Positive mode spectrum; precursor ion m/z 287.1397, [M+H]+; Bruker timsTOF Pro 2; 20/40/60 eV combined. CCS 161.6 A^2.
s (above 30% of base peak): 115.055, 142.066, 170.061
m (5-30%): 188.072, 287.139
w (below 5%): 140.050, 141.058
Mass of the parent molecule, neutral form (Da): 286.1317. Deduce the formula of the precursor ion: C16H19N2O3+. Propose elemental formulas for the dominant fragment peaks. 170.061 C11H8NO+, 142.066 C10H8N+. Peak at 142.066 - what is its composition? C10H8N+. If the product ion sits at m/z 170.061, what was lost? C5H11NO2. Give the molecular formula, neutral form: C16H18N2O3. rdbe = 9. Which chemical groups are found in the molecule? carboxylic acid, amide, benzene ring, pyridine. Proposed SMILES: CCCN(CC(=O)O)C(=O)c1cccc2ccc(C)nc12. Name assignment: 2-[1-(2-methylquinolin-8-yl)-N-propylformamido]acetic acid.
